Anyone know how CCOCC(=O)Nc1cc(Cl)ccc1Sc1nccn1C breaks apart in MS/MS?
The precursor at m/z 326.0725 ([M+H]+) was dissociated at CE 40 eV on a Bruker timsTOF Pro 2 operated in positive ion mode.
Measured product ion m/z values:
71.9910 54
83.0606 617 C4H7N2+
113.0171 499 C4H5N2S+
114.0250 60 C4H6N2S+
127.0187 64
134.0059 70
157.9828 57 C6H5ClNS+
169.9830 999 C7H5ClNS+
197.9782 140 C8H5ClNOS+
220.9940 46 C10H6ClN2S+
240.0368 169 C10H11ClN3S+
252.0364 300 C11H11ClN3S+
